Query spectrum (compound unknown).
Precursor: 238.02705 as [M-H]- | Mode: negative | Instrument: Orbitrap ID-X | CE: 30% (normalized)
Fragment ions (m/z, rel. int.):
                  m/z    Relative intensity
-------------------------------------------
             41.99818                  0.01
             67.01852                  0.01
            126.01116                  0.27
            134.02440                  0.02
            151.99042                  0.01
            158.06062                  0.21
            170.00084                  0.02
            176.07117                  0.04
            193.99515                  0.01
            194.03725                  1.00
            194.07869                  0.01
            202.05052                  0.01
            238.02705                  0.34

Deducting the [M-H]- adduct from the precursor gives 238.02705 + 1.0073 = 239.0343 Da.
Formula: C11H10ClNO3, -2.5 ppm, RDBE 7 (one of 9 candidates at 5 ppm).
Formulas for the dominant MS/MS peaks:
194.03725 C10H9ClNO-, loss of carbon dioxide (CO2)
158.06062 C10H8NO-, loss of CHClO2
126.01116 C6H5ClN-, loss of C5H4O3
Here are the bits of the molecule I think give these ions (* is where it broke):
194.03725 *c1ccc(NC(=O)C2CC2)cc1Cl
158.06062 *c1ccc(NC(=O)C2CC2)cc1*
126.01116 *Nc1ccc(*)c(Cl)c1
The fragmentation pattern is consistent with O=C(O)c1ccc(NC(=O)C2CC2)cc1Cl, formula C11H10ClNO3.
